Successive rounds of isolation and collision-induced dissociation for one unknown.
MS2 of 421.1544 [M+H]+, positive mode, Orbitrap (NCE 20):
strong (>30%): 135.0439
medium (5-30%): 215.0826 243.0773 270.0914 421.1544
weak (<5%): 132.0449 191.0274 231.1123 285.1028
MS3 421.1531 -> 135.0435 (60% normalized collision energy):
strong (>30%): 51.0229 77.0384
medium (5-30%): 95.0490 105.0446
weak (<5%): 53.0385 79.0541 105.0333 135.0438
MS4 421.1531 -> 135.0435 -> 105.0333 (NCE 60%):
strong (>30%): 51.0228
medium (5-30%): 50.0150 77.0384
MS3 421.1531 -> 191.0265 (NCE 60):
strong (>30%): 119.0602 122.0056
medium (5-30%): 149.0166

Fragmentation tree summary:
C19H25N4O5S+ -(C11H18N4O3S)-> C8H7O2+ -(CH2O)-> C7H5O+
Q: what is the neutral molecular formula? C19H24N4O5S. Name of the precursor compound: N-[(2H-1,3-BENZODIOXOL-5-YL)METHYL]-1-[(1-ETHYL-1H-IMIDAZOL-4-YL)SULFONYL]PIPERIDINE-4-CARBOXAMIDE. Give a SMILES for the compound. CCn1cnc(S(=O)(=O)N2CCC(C(=O)NCc3ccc4c(c3)OCO4)CC2)c1.
